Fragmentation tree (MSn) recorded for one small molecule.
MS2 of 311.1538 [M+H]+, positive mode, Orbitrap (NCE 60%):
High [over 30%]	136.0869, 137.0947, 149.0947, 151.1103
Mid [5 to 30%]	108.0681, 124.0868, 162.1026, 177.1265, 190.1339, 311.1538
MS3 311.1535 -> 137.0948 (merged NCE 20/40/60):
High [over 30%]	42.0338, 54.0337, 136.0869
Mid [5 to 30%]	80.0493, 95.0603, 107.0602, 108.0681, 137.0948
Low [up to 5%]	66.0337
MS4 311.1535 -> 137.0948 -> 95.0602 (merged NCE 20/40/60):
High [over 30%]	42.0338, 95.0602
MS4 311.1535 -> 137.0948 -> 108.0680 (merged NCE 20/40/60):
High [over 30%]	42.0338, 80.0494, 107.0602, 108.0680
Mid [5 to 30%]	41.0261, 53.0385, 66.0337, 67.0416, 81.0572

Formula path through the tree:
C14H23N4O2S+ -(C7H12NO2S)-> C7H11N3+ -(C2H4N)-> C5H7N2+
C14H23N4O2S+ -(C7H12NO2S)-> C7H11N3+ -(CH3N)-> C6H8N2+
Formula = C14H22N4O2S
Name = N-[1-(2,6-dimethylpyrimidin-4-yl)piperidin-3-yl]cyclopropanesulfonamide
Smiles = Cc1cc(N2CCCC(NS(=O)(=O)C3CC3)C2)nc(C)n1
